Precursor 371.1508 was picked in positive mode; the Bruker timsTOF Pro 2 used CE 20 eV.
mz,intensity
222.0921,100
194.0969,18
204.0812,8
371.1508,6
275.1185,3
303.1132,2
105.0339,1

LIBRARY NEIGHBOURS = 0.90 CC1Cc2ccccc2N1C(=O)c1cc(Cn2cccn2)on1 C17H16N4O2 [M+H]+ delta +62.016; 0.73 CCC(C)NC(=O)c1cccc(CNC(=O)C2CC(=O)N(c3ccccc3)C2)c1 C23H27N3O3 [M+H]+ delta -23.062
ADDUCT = [M+H]+
CANDIDATE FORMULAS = C22H18N4O2 (+1.5 ppm), C19H22ClF3N2 (+3.1 ppm), C11H18N10O5 (-7.1 ppm); 91 CHNOPSFCl formulas within 10 ppm
FORMULA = C22H18N4O2
PRECURSOR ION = C22H19N4O2+
FRAGMENTS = 222.0921 C15H12NO+, 204.0812 C15H10N+, 194.0969 C14H12N+
SMILES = O=C(c1cc(Cn2cccn2)on1)N1CC(c2ccccc2)c2ccccc21
NAME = 3-phenyl-1-{5-[(1H-pyrazol-1-yl)methyl]-1,2-oxazole-3-carbonyl}-2,3-dihydro-1H-indole
